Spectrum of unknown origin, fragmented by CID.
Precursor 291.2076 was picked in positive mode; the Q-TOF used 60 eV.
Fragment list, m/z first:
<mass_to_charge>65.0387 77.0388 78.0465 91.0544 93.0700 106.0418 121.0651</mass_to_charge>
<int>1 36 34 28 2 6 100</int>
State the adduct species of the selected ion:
[M+H]+
Molecule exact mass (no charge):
290.1994
Precursor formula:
C17H27N2O2+
Main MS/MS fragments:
121.0651 C8H9O+, 106.0418 C7H6O+, 91.0544 C7H7+, 78.0465 C6H6+, 77.0388 C6H5+
Annotation, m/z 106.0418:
C7H6O+
The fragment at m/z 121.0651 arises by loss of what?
C9H18N2O
Substructure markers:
121.0651 = methoxybenzyl, 91.0544 = benzyl/tropylium, 77.0388 = phenyl
State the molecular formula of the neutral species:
C17H26N2O2
Note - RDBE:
6
Substructure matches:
amide, methoxy, secondary amine, benzene ring
Q: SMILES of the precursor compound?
COc1ccc(CNCCC(=O)NC2CCCCC2)cc1
